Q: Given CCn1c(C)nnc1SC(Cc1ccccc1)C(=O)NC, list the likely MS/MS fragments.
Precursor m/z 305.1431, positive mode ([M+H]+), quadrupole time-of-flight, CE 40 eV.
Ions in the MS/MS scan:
246.107 100% C13H16N3S+
105.070 84% C8H9+
134.097 74% C9H12N+
103.055 56% C8H7+
91.055 55% C7H7+
144.060 44% C5H10N3S+
218.075 26% C11H12N3S+
116.028 21% C3H6N3S+
131.049 19% C9H7O+
135.027 16% C8H7S+
120.081 13% C8H10N+
77.039 11% C6H5+
112.087 10% C5H10N3+
79.054 8% C6H7+
142.044 8% C5H8N3S+
274.101 8% C14H16N3OS+
248.106 8%
